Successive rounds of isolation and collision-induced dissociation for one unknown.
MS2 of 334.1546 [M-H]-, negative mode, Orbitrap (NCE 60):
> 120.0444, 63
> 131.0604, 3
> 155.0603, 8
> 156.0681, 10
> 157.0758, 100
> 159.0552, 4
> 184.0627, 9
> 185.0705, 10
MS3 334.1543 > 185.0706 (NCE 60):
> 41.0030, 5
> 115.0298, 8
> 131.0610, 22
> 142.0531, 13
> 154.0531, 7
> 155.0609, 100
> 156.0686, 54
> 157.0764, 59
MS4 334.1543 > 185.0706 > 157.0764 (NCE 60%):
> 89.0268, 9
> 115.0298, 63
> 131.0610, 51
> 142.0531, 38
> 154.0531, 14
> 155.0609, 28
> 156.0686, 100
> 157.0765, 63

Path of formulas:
C20H20N3O2- -(C9H11NO)-> C11H9N2O- -(CO)-> C10H9N2-
Q: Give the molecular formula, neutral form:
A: C20H21N3O2
Q: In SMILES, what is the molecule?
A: O(CC)c1ccc(N2CC(c3nc4ccc(C)cc4[nH]3)CC2=O)cc1
